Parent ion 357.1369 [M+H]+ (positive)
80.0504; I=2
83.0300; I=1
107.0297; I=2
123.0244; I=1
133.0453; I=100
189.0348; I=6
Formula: C18H17FN4O3
Rdbe: 12
Groups: amide; methoxy; benzene ring; pyrrolidine; furan; aryl fluoride
Smiles: c1ccc(-c2ccc(C(=O)N3CC(OC)C(c4c[nH]nn4)C3)o2)c(F)c1
Instrument: Bruker timsTOF Pro 2
Collision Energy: 60 eV
Ccs: 185.1
